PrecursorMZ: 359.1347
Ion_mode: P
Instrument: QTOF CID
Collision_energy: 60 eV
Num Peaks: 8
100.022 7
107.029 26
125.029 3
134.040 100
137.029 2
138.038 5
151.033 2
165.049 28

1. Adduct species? [M+H]+
2. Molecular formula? C18H19FN4OS
3. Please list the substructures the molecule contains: amide, tertiary amine, nitrile, benzene ring, pyrrolidine, thiazole, aryl fluoride
4. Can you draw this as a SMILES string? CC(=O)NC1(c2nc(C)cs2)CCN(Cc2ccc(C#N)cc2F)C1
